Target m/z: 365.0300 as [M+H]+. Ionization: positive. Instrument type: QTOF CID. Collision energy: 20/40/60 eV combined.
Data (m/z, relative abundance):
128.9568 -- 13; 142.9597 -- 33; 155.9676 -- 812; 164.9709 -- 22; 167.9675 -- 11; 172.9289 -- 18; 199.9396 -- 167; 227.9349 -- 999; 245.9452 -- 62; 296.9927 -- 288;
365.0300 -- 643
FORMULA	C15H13ClN4OS2
SMILES	O=C(c1csc(-c2ccc(Cl)s2)n1)N1CCC(n2cccn2)C1
